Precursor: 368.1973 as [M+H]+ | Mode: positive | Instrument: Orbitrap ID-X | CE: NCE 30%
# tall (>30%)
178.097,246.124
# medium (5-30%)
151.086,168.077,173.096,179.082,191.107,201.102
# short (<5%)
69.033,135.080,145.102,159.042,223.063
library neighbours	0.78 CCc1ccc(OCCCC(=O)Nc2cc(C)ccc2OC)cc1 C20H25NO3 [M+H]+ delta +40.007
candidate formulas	C12H27FN7O3P (+0.9 ppm), C14H31ClN5O2P (-1.0 ppm), C21H25N3O3 (+1.2 ppm), C16H28F3N3OS (-1.3 ppm), C9H25F4N9S (+2.9 ppm); 23 CHNOPSFCl formulas within 5 ppm
formula	C21H25N3O3
fragments	246.124 C13H16N3O2+, 191.107 C12H15O2+, 178.097 C9H12N3O+, 173.096 C12H13O+, 151.086 C8H11N2O+
smiles	Cc1ccc(OCCCC(=O)N2CCCc3ccc(C(N)=O)nc32)cc1C
